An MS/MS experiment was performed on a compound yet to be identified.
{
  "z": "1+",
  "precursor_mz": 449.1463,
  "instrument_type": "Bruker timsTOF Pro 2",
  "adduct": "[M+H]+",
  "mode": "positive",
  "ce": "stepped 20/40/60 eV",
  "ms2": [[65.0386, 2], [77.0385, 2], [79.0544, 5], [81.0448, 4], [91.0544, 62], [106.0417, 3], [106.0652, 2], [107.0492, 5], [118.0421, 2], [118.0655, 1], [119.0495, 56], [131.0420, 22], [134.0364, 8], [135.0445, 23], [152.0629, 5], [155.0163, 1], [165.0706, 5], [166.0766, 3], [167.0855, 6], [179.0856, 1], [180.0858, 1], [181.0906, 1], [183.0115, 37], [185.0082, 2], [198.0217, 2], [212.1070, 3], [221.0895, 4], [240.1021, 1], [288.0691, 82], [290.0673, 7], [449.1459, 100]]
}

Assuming [M+H]+, subtracting the adduct gives 449.1463 - 1.0073 = 448.1390 Da for the neutral.
formula_candidates=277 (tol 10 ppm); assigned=C21H22F2N4O3S; error=+2.1 ppm; rdbe=12
Candidate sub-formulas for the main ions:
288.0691 C15H14NO3S+, loss of C6H9F2N3
131.0420 C5H5F2N2+, loss of C16H18N2O3S
119.0495 C8H7O+, loss of C13H16F2N4O2S
91.0544 C7H7+, loss of C14H16F2N4O3S; benzyl/tropylium
79.0544 C6H7+, loss of C15H16F2N4O3S
Cleaved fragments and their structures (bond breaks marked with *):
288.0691 *C(=O)c1cc(S(=O)(=O)NCc2ccccc2)ccc1C
131.0420 *Cc1nccn1C(F)F
119.0495 *C(=O)c1cc(*)ccc1C
91.0544 *Cc1ccccc1
What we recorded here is 5-(benzylsulfamoyl)-N-{[1-(difluoromethyl)-1H-imidazol-2-yl]methyl}-N,2-dimethylbenzamide, with formula C21H22F2N4O3S and SMILES Cc1ccc(S(=O)(=O)NCc2ccccc2)cc1C(=O)N(C)Cc1nccn1C(F)F.
